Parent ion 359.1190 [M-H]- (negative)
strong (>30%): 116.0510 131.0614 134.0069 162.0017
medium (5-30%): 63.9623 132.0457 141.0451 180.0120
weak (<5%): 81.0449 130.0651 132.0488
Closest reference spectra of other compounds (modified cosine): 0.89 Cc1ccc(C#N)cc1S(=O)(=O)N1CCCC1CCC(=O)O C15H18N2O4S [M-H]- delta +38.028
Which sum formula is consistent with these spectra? C17H20N4O3S
Annotate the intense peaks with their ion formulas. 180.0120 C8H6NO2S-, 162.0017 C8H4NOS-, 134.0069 C7H4NS-, 132.0457 C8H6NO-, 131.0614 C8H7N2-, 130.0651 C9H8N-, 116.0510 C8H6N-, 63.9623 O2S-
Library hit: 5-cyano-2-methyl-N-[(2R,3S)-2-(1-methyl-1H-pyrazol-4-yl)oxan-3-yl]benzene-1-sulfonamide
Proposed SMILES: Cc1ccc(C#N)cc1S(=O)(=O)NC1CCCOC1c1cnn(C)c1
Instrument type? Bruker timsTOF Pro 2
Which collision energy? 60 eV
Collision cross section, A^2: 182.6
